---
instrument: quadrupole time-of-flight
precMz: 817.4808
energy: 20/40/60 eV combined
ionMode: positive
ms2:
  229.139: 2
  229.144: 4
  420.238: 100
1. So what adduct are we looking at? [2M+Na]+
2. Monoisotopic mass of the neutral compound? 397.2478
3. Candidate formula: C22H31N5O2
4. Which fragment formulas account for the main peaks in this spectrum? 420.238 C22H31N5NaO2+
